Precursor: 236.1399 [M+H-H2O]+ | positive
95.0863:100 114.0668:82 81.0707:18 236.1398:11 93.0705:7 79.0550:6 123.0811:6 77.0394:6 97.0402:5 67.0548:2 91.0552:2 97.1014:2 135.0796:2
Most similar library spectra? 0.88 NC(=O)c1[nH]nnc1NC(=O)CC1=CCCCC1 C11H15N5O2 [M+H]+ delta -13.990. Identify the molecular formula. C12H19N3O3. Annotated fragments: 114.0668 C4H8N3O+, 95.0863 C7H11+, 81.0707 C6H9+. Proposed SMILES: CC(NC(=O)CC1(O)CCCCC1)c1ncon1. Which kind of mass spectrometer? Bruker timsTOF Pro 2. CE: 20/40/60 eV combined. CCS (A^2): 153.0.
